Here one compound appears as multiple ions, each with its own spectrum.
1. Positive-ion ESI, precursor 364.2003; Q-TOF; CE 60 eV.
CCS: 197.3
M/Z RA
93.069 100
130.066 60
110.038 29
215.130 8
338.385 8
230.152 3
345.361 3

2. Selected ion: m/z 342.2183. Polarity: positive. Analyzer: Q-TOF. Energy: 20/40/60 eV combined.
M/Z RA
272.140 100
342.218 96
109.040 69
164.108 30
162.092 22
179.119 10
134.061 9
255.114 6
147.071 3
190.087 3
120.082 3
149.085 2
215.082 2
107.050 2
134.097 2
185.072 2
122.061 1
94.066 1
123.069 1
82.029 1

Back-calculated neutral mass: 341.2111 from 364.2003 as [M+Na]+; 341.2110 from 342.2183 as [M+H]+.
Q: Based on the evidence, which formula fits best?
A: C20H27N3O2
Q: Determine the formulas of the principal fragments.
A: from the [M+Na]+ precursor, 130.066 C9H8N+, 93.069 C7H9+
Q: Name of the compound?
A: 2,7-dimethyl-4-[5-methyl-1-(pentan-3-yl)-1H-pyrazole-4-carbonyl]-3,4-dihydro-2H-1,4-benzoxazine
Q: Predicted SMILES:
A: CCC(CC)n1ncc(C(=O)N2CC(C)Oc3cc(C)ccc32)c1C
